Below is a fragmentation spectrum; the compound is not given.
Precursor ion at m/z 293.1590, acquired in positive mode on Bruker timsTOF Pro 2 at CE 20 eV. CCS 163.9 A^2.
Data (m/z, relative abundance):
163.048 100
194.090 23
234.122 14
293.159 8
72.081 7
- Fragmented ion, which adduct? [M+H]+
- Deduce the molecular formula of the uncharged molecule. C12H19F3N4O
- Structure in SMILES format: CN(Cc1cn(C)nc1C(F)(F)F)C(=O)C(N)CCC
- Which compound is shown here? 2-amino-N-methyl-N-{[1-methyl-3-(trifluoromethyl)-1H-pyrazol-4-yl]methyl}pentanamide
